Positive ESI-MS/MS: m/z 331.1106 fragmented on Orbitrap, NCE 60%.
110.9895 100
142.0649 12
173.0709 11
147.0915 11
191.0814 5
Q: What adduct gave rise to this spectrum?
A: [M+H]+
Q: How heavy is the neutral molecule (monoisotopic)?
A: 330.1038
Q: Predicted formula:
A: C17H18N2O3S
Q: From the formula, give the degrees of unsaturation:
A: 10
Q: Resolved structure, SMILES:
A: C1Cc2cc(NC(=O)OCC)ccc2N(C(=O)c2cccs2)C1
